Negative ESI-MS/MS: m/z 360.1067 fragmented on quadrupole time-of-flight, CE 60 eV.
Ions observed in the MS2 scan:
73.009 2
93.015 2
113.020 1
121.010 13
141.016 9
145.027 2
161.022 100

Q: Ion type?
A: [M-H]-
Q: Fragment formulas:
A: 161.022 C7H4F3O-; 141.016 C7H3F2O-; 121.010 C7H2FO-
Q: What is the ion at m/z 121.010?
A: C7H2FO-
Q: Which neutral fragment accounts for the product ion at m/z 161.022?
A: C9H13NO4
Q: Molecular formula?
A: C16H18F3NO5
Q: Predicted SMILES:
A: O=C(O)CN(C(=O)COc1cccc(C(F)(F)F)c1)C1CCOCC1
